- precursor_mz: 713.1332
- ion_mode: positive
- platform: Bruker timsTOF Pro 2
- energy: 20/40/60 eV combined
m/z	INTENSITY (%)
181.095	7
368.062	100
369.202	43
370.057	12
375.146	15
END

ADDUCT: [2M+Na]+
FORMULA: C15H15N5OS2
